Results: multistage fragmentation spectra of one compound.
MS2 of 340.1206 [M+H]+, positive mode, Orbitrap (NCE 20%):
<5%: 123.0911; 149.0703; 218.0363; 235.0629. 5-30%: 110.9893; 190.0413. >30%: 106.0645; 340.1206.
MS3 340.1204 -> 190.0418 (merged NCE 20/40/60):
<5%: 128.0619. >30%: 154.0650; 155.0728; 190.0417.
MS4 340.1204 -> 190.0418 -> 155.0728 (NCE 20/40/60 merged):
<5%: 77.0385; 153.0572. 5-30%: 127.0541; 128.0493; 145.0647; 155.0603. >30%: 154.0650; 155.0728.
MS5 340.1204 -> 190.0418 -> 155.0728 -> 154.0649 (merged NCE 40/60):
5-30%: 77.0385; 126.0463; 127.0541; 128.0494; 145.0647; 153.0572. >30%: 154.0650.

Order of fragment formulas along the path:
C19H19ClN3O+ -(C8H10N2O)-> C11H9ClN+ -(Cl)-> C11H9N+ -(H)-> C11H8N+
1. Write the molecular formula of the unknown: C19H18ClN3O
2. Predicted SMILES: CC(NC(=O)Cc1cccn1-c1cccc(Cl)c1)c1cccnc1
